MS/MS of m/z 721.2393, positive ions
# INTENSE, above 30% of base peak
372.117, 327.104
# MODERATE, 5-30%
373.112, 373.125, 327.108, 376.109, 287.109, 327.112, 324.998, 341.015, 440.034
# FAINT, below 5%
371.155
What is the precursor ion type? [2M+Na]+. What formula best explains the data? C17H20FN3O2S. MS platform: Bruker timsTOF Pro 2. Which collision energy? stepped 20/40/60 eV. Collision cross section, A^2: 248.0.
